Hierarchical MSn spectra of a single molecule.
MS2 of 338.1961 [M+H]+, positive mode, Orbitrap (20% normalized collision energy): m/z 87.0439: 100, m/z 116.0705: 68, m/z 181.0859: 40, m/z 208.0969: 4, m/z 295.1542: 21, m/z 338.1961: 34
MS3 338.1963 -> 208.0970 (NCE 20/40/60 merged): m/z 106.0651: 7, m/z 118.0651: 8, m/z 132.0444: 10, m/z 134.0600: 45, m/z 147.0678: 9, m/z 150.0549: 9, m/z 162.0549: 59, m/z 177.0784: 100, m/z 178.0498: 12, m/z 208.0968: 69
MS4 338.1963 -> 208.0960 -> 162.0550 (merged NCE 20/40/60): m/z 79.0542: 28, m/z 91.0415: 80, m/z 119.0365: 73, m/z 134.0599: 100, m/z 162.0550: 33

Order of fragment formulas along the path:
C18H28NO5+ -(C7H14O2)-> C11H14NO3+ -(C2H6O)-> C9H8NO2+
formula: C18H27NO5
smiles: COc1cc(C2NCCC3(OCCO3)C2(C)C)cc(OC)c1OC
